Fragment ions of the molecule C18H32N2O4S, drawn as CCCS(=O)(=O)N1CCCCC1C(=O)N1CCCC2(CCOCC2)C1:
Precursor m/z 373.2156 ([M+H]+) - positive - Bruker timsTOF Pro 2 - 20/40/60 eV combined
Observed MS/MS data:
mzs: [84.0808, 126.1285, 148.0432, 156.1386, 184.1339, 190.0902, 192.0868, 290.1423, 373.2163]
intensities: [51, 3, 8, 8, 8, 100, 6, 7, 53]
label: ["C5H10N+", "C8H16N+", "C5H10NO2S+", "C9H18NO+", "C10H18NO2+", "C8H16NO2S+", null, null, "C18H33N2O4S+"]
Ion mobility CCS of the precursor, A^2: 186.0
